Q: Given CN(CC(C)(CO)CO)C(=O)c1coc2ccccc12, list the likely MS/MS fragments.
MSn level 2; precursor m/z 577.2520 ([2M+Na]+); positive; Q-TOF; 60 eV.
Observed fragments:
strong (>30%): 300.1211
medium (5-30%): 145.0310
weak (<5%): 131.0469
Ion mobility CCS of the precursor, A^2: 230.2
